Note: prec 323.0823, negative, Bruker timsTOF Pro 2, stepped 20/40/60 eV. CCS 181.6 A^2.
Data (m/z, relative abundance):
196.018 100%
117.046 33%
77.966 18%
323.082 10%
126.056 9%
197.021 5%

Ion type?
[M-H]-
Neutral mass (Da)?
324.0892
What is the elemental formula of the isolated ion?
C13H15N4O4S-
Which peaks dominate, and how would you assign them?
196.018 C7H6N3O2S-, 126.056 C6H8NO2-, 117.046 C7H5N2-, 77.966 NO2S-
Determine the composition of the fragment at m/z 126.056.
C6H8NO2-
Loss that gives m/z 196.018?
C6H9NO2
What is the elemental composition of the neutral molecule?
C13H16N4O4S
How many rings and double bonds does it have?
8
Which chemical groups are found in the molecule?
amide, alcohol, sulfonamide, pyridine, imidazole
Propose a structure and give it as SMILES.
NS(=O)(=O)c1nc(C(=O)NCC(O)C2CC2)n2ccccc12
Title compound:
N-(2-cyclopropyl-2-hydroxyethyl)-1-sulfamoylimidazo[1,5-a]pyridine-3-carboxamide
